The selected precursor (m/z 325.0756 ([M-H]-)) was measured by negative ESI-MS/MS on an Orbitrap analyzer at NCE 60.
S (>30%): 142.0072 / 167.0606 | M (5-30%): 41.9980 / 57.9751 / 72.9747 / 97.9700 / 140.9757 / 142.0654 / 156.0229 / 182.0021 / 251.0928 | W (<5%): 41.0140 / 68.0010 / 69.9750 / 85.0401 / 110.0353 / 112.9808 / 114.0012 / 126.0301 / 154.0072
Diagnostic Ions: 41.9980 = cyanate
Formula: C16H14N4O2S
Smiles: Cc1n[nH]c(SCC(=O)Nc2ccc3ccccc3c2)nc1=O
